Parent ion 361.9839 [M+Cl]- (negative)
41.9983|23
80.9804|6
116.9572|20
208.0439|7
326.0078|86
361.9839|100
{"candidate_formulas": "C9H6ClF4N5O2 (-0.4 ppm), C13H3F2N7S (+1.9 ppm), C14H14ClNO2S2 (-2.9 ppm), C6H13Cl2F2N5O2S (+3.0 ppm); 49 CHNOPSFCl formulas within 5 ppm", "formula": "C14H14ClNO2S2", "precursor_ion": "C14H14Cl2NO2S2-", "fragments": "326.0078 C14H13ClNO2S2-, 208.0439 C10H10NO2S-, 116.9572 C4H2ClS-, 80.9804 C4HS-, 41.9983 CNO-", "neutral_losses": "ClH (hydrogen chloride) to 326.0078", "groups": "amide, alcohol, thiophene, aryl chloride", "smiles": "s1c(Cl)ccc1C(=O)NCC1(O)CCCc2sccc21", "instrument": "Orbitrap ID-X", "collision_energy": "NCE 15/20/60 merged"}
